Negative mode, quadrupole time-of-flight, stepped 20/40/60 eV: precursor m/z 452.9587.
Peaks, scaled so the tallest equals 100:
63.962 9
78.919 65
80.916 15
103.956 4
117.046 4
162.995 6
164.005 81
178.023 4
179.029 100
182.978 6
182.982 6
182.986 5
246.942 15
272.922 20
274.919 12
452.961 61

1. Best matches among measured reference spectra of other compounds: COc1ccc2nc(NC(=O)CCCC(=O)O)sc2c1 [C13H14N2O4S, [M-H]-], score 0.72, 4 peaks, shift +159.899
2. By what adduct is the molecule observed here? [M-H]-
3. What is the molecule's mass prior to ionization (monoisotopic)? 453.9657
4. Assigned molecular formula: C17H15BrN2O4S2
5. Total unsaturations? 11
6. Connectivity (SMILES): COc1ccc2nc(NC(=O)CS(=O)(=O)Cc3cccc(Br)c3)sc2c1
